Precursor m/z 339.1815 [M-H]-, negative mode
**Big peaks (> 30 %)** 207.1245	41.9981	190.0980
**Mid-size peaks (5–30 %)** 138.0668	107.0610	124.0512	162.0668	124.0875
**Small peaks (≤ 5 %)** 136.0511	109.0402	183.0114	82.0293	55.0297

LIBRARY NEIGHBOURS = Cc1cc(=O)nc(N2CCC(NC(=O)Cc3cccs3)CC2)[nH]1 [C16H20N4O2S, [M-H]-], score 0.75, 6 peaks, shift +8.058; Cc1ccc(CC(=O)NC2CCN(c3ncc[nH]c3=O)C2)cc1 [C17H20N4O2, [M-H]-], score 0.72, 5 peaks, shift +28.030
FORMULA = C19H24N4O2
FRAGMENTS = 207.1245 C10H15N4O-, 190.0980 C10H12N3O-, 138.0668 C6H8N3O-, 107.0610 C6H7N2-, 41.9981 CNO-
GROUPS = amide, benzene ring, piperidine, pyrimidine
SMILES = Cc1ccc(CC(=O)NC2CCCN(c3nc(C)cc(=O)[nH]3)C2)cc1
INSTRUMENT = Orbitrap ID-X
COLLISION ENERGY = NCE 60
